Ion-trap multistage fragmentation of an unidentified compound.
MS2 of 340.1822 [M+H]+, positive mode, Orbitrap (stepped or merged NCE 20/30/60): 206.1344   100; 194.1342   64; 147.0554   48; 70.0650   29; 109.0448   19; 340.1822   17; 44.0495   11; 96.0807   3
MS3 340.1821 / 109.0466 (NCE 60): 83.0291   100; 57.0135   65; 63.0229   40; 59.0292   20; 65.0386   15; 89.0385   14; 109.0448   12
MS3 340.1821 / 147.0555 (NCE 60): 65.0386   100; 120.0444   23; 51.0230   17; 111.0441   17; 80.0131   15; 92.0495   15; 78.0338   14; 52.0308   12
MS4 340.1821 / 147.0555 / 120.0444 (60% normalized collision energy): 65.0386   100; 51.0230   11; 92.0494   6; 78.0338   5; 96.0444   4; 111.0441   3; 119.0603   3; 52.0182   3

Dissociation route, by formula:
C20H23FN3O+, minus C12H16FN gives C8H7N2O+, minus CHN gives C7H6NO+
Neutral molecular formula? C20H22FN3O. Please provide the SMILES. Oc1ccc2nc(CN3CCC(Cc4ccccc4F)CC3)[nH]c2c1.
